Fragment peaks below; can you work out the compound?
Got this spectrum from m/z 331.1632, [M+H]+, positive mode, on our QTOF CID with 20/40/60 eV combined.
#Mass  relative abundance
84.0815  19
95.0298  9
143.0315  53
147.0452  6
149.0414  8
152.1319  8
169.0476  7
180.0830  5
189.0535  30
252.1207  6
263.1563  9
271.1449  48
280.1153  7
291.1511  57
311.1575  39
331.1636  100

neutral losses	FH (hydrogen fluoride) to 311.1575
formula	C16H21F3N2O2
smiles	CNC1CCN(C(=O)C(C)Oc2ccccc2C(F)(F)F)CC1
